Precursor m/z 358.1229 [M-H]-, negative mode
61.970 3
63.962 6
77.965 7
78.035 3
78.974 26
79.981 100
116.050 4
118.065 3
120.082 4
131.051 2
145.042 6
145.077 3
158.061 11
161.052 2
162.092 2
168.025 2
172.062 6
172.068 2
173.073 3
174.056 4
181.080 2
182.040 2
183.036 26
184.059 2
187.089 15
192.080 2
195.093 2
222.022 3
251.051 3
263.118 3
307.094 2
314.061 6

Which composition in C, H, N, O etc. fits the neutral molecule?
C18H21N3O3S
Q: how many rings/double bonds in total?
10
Structure, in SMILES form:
Cc1cc(S(N)(=O)=O)cc(C(=O)N2CCCC2c2cccnc2)c1C
MS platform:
Bruker timsTOF Pro 2
CE:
60 eV
CCS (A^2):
182.2
